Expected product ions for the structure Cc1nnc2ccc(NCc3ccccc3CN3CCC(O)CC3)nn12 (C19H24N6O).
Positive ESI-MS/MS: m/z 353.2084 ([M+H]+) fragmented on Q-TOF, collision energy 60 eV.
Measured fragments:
strong (>30%): 105.0703
medium (5-30%): 77.0385 79.0543 91.0543 103.0547 117.0575 118.0656 135.0670 156.0820 204.1392
weak (<5%): 104.0626 116.0505 127.0543 128.0635 129.0699 130.0676 143.0608
